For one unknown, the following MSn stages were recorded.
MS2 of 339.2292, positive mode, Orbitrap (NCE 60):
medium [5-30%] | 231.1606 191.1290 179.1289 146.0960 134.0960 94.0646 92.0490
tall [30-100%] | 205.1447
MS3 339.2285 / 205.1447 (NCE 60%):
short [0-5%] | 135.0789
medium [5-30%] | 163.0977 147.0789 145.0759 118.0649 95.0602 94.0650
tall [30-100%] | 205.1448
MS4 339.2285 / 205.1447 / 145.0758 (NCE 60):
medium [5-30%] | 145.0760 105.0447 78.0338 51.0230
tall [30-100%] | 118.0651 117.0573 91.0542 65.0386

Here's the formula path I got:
C19H27N6+, minus C8H10N2 gives C11H17N4+, minus C2H8N2 gives C9H9N2+
Adduct: [M+H]+
Formula: C19H26N6
Smiles: c1ccc(CN2CCN(c3nc(C)cc(N4CCCC4)n3)CC2)cn1
